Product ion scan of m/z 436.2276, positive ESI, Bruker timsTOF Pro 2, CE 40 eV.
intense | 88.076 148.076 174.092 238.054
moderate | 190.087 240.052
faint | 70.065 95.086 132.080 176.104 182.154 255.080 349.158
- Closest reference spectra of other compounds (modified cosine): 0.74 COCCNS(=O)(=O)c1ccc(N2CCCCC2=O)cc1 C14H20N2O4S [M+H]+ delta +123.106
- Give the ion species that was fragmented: [M+H]+
- From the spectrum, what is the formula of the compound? C22H33N3O4S
- Annotate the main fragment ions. 349.158 C18H25N2O3S+; 238.054 C11H12NO3S+; 174.092 C11H12NO+; 148.076 C9H10NO+; 88.076 C4H10NO+
- Structure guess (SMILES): N(CC1(N2CCOCC2)CCCCC1)S(=O)(=O)c1ccc2c(c1)CCCN2C(C)=O
